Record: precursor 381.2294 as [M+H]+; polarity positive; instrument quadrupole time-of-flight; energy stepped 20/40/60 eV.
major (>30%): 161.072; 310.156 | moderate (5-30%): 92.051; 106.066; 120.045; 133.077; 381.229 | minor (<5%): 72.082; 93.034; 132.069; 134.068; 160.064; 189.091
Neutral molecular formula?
C22H28N4O2
Substructures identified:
amide, methoxy, tertiary amine, benzene ring, pyrrolidine, pyrimidine
SMILES:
C1CCCN1C(CNC(=O)c1cnc(C)nc1C1CC1)c1ccccc1OC
Known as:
4-cyclopropyl-N-[2-(2-methoxyphenyl)-2-(pyrrolidin-1-yl)ethyl]-2-methylpyrimidine-5-carboxamide
